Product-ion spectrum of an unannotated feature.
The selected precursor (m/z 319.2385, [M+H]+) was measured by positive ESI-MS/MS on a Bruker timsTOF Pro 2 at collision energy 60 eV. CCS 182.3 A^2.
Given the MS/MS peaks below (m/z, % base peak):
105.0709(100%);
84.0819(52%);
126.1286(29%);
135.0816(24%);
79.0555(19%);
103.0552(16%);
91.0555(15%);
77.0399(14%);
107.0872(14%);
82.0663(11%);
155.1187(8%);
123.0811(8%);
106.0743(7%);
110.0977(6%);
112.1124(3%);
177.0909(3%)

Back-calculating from [M+H]+, 319.2385 - 1.0073 yields a neutral mass of 318.2312 Da.
Mass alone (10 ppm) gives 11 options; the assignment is C19H30N2O2, error +1.6 ppm, RDBE 6.
Reading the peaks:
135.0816 C9H11O+, loss of C10H20N2O
126.1286 C8H16N+, loss of C11H15NO2
105.0709 C8H9+, loss of C11H22N2O2
103.0552 C8H7+, loss of C11H24N2O2
91.0555 C7H7+, loss of C12H24N2O2
84.0819 C5H10N+, loss of C14H21NO2; tetrahydropyridinium (piperidine type)
79.0555 C6H7+, loss of C13H24N2O2
Fragment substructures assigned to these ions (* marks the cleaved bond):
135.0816 *COc1ccc(C)c(C)c1
126.1286 *C1CCN(C(C)C)CC1
105.0709 *c1ccc(C)c(C)c1
103.0552 *c1ccc(C)c(C)c1
So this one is 3-(3,4-dimethylphenoxy)-N-[1-(propan-2-yl)piperidin-4-yl]propanamide, C19H30N2O2, with SMILES c1cc(C)c(C)cc1OCCC(=O)NC1CCN(C(C)C)CC1.
